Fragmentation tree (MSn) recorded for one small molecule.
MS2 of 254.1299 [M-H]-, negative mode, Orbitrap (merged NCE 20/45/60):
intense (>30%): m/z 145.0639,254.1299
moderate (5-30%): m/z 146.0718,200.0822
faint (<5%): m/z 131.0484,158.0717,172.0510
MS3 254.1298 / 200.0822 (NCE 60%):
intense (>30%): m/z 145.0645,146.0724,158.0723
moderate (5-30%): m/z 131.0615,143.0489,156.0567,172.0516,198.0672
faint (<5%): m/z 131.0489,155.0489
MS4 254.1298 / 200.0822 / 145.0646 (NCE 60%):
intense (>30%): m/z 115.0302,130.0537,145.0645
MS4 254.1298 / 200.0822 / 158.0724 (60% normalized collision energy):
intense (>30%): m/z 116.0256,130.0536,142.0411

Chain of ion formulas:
C15H16N3O-, minus C4H6 gives C11H10N3O-, minus C3H3O gives C8H7N3-
C15H16N3O-, minus C4H6 gives C11H10N3O-, minus C2H2O gives C9H8N3-
1. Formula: C15H17N3O
2. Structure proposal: Cc1nc2ccc(NC(=O)C3CC4CC4C3)cc2[nH]1
